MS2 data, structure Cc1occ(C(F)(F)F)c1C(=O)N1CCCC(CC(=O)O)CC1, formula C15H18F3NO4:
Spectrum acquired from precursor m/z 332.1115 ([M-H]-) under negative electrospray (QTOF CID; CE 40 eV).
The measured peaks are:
ms2 = [(65.9992,54),(101.0183,100),(129.0154,64,"C6H3F2O-"),(131.0001,93),(144.0438,3,"C9H6NO-"),(148.0506,55),(178.0290,81),(179.0194,96,"C6H4F3NO2-"),(200.1045,83),(216.1018,29,"C11H13F3N-")]
